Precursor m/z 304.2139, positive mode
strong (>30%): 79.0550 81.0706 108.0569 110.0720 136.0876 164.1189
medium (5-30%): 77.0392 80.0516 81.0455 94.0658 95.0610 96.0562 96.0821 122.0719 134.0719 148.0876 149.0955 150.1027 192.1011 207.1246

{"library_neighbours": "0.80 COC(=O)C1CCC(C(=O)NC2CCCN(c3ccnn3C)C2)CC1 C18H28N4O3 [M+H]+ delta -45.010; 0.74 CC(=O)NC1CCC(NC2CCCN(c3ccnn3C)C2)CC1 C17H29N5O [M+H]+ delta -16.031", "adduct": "[M+H]+", "formula": "C16H25N5O", "fragments": "207.1246 C10H15N4O+, 164.1189 C9H14N3+, 136.0876 C7H10N3+, 110.0720 C5H8N3+, 108.0569 C5H6N3+, 96.0562 C4H6N3+, 81.0706 C6H9+, 79.0550 C6H7+", "smiles": "Cn1nccc1N1CCCC(NC(=O)N2CCC=C(C)C2)C1", "instrument": "Bruker timsTOF Pro 2", "collision_energy": "60 eV", "ccs": "176.3"}
